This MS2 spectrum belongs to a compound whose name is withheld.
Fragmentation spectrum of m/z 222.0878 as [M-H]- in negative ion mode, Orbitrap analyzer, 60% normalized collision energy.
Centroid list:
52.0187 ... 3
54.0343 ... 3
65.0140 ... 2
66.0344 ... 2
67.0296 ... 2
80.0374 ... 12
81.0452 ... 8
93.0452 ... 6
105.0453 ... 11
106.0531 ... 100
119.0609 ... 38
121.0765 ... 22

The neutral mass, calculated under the [M-H]- assumption, is 222.0878 + 1.0073 = 223.0951 Da.
At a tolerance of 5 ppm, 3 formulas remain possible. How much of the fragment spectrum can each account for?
C5H14ClN7O +1.1 ppm, 15%
C8H15F2N3S -1.8 ppm, 77%
C10H13N3O3 -2.8 ppm, 100%
Assigned: C10H13N3O3; ppm error -2.8; rings + double bonds 6.
Working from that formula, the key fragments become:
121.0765 C7H9N2-, loss of C3H3NO3
119.0609 C7H7N2-, loss of C3H5NO3
106.0531 C6H6N2-, loss of C4H6NO3
105.0453 C6H5N2-, loss of C4H7NO3
93.0452 C5H5N2-, loss of C5H7NO3
81.0452 C4H5N2-, loss of C6H7NO3
80.0374 C4H4N2-, loss of C6H8NO3
54.0343 C3H4N-, loss of C7H8N2O3
52.0187 C3H2N-, loss of C7H10N2O3
Here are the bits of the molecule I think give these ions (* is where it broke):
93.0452 *C(*)c1ccnn1C
81.0452 *c1ccnn1C
80.0374 *c1ccnn1C
So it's CN1C(=O)CC(C(=O)O)C1c1ccnn1C, which fits C10H13N3O3.
